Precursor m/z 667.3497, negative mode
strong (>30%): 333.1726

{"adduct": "[2M-H]-", "neutral_mass": "334.1794", "formula": "C20H22N4O", "fragments": "333.1726 C20H21N4O-", "rdbe": "12", "instrument": "Bruker timsTOF Pro 2", "collision_energy": "60 eV", "ccs": "261.4"}
